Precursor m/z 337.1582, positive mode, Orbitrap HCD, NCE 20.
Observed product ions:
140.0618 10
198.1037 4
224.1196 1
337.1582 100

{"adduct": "[M+H]+", "formula": "C15H18F2N6O", "smiles": "CC(C)c1nc(N2CCN(c3ncncc3F)CC2)[nH]c(=O)c1F", "name": "5-fluoro-2-[4-(5-fluoropyrimidin-4-yl)piperazin-1-yl]-6-(propan-2-yl)-3,4-dihydropyrimidin-4-one"}
